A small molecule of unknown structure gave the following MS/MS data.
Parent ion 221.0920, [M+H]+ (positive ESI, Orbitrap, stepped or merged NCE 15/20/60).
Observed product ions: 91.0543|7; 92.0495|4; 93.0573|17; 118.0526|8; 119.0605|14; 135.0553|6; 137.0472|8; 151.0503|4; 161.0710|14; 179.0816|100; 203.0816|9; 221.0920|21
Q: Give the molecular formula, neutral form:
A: C11H12N2O3
Q: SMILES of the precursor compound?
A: N1C(=O)CC(C)Nc2ccc(C(=O)O)cc21
